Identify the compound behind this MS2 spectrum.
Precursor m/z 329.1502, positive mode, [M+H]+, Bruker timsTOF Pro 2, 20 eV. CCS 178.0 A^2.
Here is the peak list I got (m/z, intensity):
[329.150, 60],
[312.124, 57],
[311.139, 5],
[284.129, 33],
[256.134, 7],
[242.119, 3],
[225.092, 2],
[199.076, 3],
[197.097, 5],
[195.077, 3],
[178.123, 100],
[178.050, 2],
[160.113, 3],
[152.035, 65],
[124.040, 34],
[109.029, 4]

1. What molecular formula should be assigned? C18H20N2O4
2. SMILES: Cc1ccccc1C1CN(C(=O)c2ccoc2CC(N)=O)CCO1
